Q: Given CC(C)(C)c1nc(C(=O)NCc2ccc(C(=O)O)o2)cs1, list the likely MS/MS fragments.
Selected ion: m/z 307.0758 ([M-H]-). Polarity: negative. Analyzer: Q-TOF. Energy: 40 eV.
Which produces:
[133.038,1000]
[124.025,630] "C6H6NS-"
[223.053,578]
[120.049,298]
[124.037,164] "C7H8S-"
[140.055,157] "C7H10NS-"
[151.011,129] "C7H5NOS-"
[183.059,113] "C8H11N2OS-"
[178.020,106]
[180.012,103]
[224.068,38]
